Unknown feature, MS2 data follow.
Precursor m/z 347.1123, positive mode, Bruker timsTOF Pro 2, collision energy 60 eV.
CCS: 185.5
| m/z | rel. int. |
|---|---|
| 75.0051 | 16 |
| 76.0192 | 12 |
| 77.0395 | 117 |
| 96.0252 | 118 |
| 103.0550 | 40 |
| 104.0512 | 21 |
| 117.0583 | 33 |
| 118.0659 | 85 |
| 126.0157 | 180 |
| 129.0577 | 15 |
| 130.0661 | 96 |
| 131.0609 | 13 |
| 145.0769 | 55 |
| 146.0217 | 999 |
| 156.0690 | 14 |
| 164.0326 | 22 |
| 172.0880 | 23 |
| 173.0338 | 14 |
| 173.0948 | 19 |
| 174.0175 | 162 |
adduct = [M+H]+
precursor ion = C17H14F3N4O+
formula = C17H13F3N4O
groups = amide; benzene ring; pyridine; pyrazole; trifluoromethyl
smiles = Cc1c(NC(=O)c2ccc(C(F)(F)F)nc2)cnn1-c1ccccc1
